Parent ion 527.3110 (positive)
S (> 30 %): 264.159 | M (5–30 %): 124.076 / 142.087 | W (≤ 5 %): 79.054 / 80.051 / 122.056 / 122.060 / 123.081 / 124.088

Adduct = [2M+H]+
Neutral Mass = 263.1521
Formula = C15H21NO3
Precursor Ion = C30H43N2O6+
Fragments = 264.159 C15H22NO3+, 142.087 C7H12NO2+, 124.076 C7H10NO+
Groups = carboxylic acid; amide; pyrrolidine
Smiles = O=C(O)C1CC2CCC1N2C(=O)CC1=CCCCC1
Instrument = Bruker timsTOF Pro 2
Collision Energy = 20/40/60 eV combined
Ccs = 222.5
